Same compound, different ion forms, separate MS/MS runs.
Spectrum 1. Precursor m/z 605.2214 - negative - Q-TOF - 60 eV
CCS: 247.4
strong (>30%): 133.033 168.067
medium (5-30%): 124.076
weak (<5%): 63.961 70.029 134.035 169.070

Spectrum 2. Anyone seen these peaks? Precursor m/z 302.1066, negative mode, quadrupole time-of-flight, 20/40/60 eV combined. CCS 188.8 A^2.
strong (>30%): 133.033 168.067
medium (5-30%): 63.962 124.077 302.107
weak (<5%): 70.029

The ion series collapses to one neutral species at 303.1143 from 605.2214 as [2M-H]-; 303.1139 from 302.1066 as [M-H]-.
Q: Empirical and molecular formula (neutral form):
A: C13H21NO5S
Q: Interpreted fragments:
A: from the [2M-H]- precursor, 168.067 C8H10NO3-; 133.033 C5H9O2S-; 124.076 C7H10NO-
Q: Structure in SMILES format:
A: O=C(O)C1CCN(C(=O)CCS(=O)(=O)C2CCCC2)C1
Q: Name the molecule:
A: 1-[3-(cyclopentanesulfonyl)propanoyl]pyrrolidine-3-carboxylic acid
